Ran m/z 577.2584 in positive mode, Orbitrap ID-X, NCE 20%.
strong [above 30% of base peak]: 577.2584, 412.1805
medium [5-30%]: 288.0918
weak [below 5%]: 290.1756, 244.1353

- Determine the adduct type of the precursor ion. [M+H]+
- Formula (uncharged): C30H36N6O4S
- What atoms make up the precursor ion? C30H37N6O4S+
- Assigned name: IL-15-IN-1
- Best-matching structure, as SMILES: CCOC(=O)c1cccc(NC(=O)CCCCCCCSc2nnc(Cc3nn(C)c(=O)c4ccccc34)n2C)c1
